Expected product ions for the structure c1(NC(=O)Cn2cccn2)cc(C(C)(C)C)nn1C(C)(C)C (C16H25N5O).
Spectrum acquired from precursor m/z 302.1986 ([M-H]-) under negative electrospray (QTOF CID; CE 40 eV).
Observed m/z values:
strong (30-100%)	164.083 [C8H10N3O-], 246.137 [C12H16N5O-], 138.104 [C7H12N3-]
medium (5-30%)	107.025 [C5H3N2O-], 302.200 [C16H24N5O-]
CCS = 182.2
